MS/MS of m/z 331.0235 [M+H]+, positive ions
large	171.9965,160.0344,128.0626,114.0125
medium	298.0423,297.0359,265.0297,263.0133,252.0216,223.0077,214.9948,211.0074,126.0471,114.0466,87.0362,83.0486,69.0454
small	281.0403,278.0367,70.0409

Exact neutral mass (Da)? 330.0154
Give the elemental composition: C12H9ClF2N4OS
What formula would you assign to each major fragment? 160.0344 C5H7FN3S+, 114.0466 C4H5FN3+, 114.0125 C3H4N3S+, 70.0409 C2H4N3+
Output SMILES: FCCn1ncnc1CSc1nc2cc(F)cc(Cl)c2o1
Which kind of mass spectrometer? Bruker timsTOF Pro 2
CE: 40 eV
Collision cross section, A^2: 170.0
